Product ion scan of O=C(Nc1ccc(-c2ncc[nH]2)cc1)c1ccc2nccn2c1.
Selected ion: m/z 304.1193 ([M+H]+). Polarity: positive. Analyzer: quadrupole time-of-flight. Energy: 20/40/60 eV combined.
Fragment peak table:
    117.046/29 (C7H5N2+)
    119.061/13 (C7H7N2+)
    132.069/8
    145.041/18 (C8H5N2O+)
    159.080/9
    160.087/19 (C9H10N3+)
    161.072/14
    186.067/10 (C10H8N3O+)
    190.123/7
    304.120/100 (C17H14N5O+)
CCS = 182.0
